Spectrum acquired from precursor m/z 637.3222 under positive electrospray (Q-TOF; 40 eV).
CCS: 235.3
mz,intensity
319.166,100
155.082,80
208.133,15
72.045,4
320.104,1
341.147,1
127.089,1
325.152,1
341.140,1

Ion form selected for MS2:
[2M+H]+
exact_mass_neutral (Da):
318.1580
Proposed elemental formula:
C17H22N2O4
Q: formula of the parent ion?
C34H45N4O8+
Assign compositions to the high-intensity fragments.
319.166 C17H23N2O4+, 208.133 C12H18NO2+, 155.082 C7H11N2O2+, 72.045 C3H6NO+
Structural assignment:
C1(C)(C)Cc2cccc(OCCNC(=O)C3CCC(=O)N3)c2O1
